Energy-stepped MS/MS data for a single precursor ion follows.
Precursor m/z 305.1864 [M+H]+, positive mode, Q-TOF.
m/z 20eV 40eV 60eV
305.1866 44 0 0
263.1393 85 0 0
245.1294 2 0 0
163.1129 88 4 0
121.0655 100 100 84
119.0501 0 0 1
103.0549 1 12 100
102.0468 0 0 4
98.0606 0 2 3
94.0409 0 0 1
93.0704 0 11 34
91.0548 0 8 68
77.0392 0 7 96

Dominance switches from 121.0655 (C8H9O+) to 103.0549 (C8H7+) across the collision energy range.
Q: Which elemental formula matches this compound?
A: C17H24N2O3
Q: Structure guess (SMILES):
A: CC(C)Oc1ccc(CCNC(=O)C2(C)CCNC2=O)cc1
